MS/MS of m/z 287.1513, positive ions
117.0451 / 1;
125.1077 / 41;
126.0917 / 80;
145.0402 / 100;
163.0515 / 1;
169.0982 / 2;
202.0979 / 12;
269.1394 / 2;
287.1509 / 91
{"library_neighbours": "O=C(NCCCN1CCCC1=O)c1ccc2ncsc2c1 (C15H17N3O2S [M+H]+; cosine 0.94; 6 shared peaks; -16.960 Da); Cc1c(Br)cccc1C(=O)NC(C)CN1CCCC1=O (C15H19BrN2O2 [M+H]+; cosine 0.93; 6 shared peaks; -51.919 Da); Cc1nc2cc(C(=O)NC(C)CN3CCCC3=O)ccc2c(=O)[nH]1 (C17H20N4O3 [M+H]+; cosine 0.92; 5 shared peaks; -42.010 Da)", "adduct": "[M+H]+", "formula": "C15H18N4O2", "groups": "amide; lactam; benzene ring; pyrazole", "smiles": "CC(CN1CCCC1=O)NC(=O)c1cccc2cn[nH]c12", "instrument": "Bruker timsTOF Pro 2", "collision_energy": "20 eV"}
